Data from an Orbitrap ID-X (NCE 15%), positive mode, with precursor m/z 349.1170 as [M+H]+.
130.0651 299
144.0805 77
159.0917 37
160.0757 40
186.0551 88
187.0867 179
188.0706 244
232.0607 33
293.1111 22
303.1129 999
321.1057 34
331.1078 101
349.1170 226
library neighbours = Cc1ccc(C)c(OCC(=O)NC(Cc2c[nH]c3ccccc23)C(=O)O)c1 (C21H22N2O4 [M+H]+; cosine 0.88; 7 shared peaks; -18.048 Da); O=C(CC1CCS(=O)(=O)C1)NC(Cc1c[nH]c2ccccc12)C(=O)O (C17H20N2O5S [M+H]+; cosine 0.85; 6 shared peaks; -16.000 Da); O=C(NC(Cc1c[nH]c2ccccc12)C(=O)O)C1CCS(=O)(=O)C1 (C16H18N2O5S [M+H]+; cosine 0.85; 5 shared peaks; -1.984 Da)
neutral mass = 348.1110
formula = C20H16N2O4
precursor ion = C20H17N2O4+
fragments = 303.1129 C19H15N2O2+, 188.0706 C11H10NO2+, 130.0651 C9H8N+
neutral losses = CH2O2 (formic acid (or H2O + CO)) to 303.1129
diagnostic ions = 159.0917 = tryptophan immonium, 130.0651 = indolylmethyl (quinolinium)
class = Amino acids, peptides, and analogues
smiles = O=C(NC(Cc1c[nH]c2ccccc12)C(=O)O)c1cc2ccccc2o1
